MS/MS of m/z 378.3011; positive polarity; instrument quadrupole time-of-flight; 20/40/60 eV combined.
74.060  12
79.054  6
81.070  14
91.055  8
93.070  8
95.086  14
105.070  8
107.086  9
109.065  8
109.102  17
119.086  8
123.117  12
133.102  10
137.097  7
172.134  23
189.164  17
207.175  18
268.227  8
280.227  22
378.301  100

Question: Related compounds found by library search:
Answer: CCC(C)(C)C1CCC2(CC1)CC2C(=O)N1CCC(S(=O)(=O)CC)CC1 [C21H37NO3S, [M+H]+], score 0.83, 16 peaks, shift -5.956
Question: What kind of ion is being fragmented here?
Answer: [M+H]+
Question: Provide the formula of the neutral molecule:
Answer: C23H39NO3
Question: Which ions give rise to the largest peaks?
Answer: 280.227 C17H30NO2+; 207.175 C14H23O+; 172.134 C9H18NO2+
Question: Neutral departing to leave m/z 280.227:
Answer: C6H10O
Question: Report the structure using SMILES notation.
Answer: CCC(C)(C)C1CCC2(CC1)CC2C(=O)N1CCOC2(CCOCC2)CC1
Question: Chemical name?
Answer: 10-[6-(2-methylbutan-2-yl)spiro[2.5]octane-1-carbonyl]-3,7-dioxa-10-azaspiro[5.6]dodecane
